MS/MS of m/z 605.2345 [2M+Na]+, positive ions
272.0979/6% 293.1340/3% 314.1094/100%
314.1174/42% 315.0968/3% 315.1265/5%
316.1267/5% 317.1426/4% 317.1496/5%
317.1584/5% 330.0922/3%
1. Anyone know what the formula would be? C14H17N3O4
2. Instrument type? Bruker timsTOF Pro 2
3. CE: 20 eV
4. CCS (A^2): 238.9
